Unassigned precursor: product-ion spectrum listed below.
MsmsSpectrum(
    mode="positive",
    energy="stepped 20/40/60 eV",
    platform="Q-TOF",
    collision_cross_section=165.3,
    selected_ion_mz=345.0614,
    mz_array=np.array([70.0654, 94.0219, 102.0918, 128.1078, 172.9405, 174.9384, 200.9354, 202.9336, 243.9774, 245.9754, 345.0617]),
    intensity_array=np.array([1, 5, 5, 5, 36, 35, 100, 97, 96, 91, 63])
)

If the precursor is [M+H]+, then M = 345.0614 - 1.0073 = 344.0541 Da.
Allowing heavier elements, C14H18BrFN2O2 fits at +1.6 ppm (RDBE 6).
Working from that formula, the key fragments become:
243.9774 C9H8BrFNO+, loss of C5H11NO
200.9354 C7H3BrFO+, loss of C7H16N2O
172.9405 C6H3BrF+, loss of C8H16N2O2
128.1078 C7H14NO+, loss of C7H5BrFNO
102.0918 C5H12NO+, loss of C9H7BrFNO
94.0219 C6H3F+, loss of C8H16BrN2O2
The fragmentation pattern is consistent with CC1COCCN1CCNC(=O)c1cccc(F)c1Br, formula C14H18BrFN2O2.
